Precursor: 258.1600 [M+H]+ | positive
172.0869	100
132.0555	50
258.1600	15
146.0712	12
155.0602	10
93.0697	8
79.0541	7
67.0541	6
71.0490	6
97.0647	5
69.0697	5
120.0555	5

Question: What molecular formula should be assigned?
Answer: C15H19N3O
Question: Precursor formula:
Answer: C15H20N3O+
Question: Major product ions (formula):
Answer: 172.0869 C10H10N3+; 155.0602 C10H7N2+; 146.0712 C8H8N3+; 132.0555 C7H6N3+; 93.0697 C7H9+; 79.0541 C6H7+; 71.0490 C4H7O+; 67.0541 C5H7+
Question: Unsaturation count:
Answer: 8
Question: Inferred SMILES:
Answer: N#Cc1cccnc1N1CCCC1C1CCCOC1
Question: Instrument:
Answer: Orbitrap ID-X
Question: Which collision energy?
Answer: 45% (normalized)
